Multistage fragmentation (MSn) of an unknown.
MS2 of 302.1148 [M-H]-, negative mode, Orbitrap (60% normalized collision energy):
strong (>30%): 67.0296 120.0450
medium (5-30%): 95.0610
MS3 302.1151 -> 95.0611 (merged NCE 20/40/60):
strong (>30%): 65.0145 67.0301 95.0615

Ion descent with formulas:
C15H16N3O4- -(C10H9NO4)-> C5H7N2-
Formula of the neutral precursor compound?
C15H17N3O4
Report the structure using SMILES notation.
CCn1cc(C(=O)NC(C(=O)O)c2ccc(OC)cc2)cn1
